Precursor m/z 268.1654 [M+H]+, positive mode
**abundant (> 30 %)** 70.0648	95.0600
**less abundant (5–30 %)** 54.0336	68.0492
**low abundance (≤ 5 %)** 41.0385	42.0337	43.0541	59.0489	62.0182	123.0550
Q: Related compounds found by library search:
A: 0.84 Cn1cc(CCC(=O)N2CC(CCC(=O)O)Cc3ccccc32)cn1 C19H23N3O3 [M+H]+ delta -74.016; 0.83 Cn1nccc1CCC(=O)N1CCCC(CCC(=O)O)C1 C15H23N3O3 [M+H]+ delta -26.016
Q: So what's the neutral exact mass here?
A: 267.1583
Q: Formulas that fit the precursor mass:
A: C13H21N3O3 (-0.6 ppm), C7H22N7O2P (+3.2 ppm), C10H22FN3O4 (-4.9 ppm); 5 CHNOPSFCl formulas within 5 ppm
Q: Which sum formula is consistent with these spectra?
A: C13H21N3O3
Q: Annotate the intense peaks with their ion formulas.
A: 95.0600 C5H7N2+; 70.0648 C4H8N+; 68.0492 C4H6N+; 54.0336 C3H4N+; 42.0337 C2H4N+
Q: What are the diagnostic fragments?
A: 70.0648 = pyrrolinium (proline/pyrrolidine immonium)
Q: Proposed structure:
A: COCCOC1CCN(C(=O)Cc2cnn(C)c2)C1
Q: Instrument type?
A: Orbitrap ID-X
Q: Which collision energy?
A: NCE 60%
